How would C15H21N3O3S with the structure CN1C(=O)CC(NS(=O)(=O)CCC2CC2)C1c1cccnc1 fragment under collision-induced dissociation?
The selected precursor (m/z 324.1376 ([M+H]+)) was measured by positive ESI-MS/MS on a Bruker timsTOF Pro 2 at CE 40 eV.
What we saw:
91.0545 17
93.0577 16 C6H7N+
117.0573 28 C8H7N+
118.0656 63 C8H8N+
119.0631 28
121.0765 46 C7H9N2+
123.0923 22 C7H11N2+
131.0608 17 C8H7N2+
133.0760 42 C8H9N2+
135.0918 24 C8H11N2+
147.0918 17 C9H11N2+
160.0632 15 C9H8N2O+
161.0713 32 C9H9N2O+
175.0874 100 C10H11N2O+
190.0979 60 C10H12N3O+
192.1127 19 C10H14N3O+
